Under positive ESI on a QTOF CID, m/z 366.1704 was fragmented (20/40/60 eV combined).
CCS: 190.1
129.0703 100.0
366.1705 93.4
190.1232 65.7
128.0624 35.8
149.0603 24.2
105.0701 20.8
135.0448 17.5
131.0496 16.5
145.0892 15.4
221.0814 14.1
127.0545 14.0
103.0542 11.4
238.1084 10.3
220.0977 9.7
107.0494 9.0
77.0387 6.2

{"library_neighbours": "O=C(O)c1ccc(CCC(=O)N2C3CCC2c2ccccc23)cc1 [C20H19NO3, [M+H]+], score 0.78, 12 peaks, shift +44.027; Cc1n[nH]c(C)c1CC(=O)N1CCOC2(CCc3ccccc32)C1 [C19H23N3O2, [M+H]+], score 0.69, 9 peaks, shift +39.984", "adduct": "[M+H]+", "formula": "C22H23NO4", "smiles": "OC(=O)c1ccc(CCC(=O)N2CCOC3(CCc4ccccc43)C2)cc1", "name": "4-(3-{2,3-dihydrospiro[indene-1,2'-morpholin]-4'-yl}-3-oxopropyl)benzoic acid"}
